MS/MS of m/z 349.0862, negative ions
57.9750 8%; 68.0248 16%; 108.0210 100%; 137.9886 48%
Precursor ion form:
[M-H]-
Assigned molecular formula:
C16H18N2O5S
Annotate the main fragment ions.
108.0210 C6H4O2-
Single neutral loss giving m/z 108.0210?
C10H13N2O3S
Which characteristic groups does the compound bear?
ester, amide, methoxy, benzene ring, thiazole
Structural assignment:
c1sc(NC(=O)COc2ccc(OC)cc2)nc1CC(=O)OCC
Instrument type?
Orbitrap ID-X
Energy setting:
NCE 60%
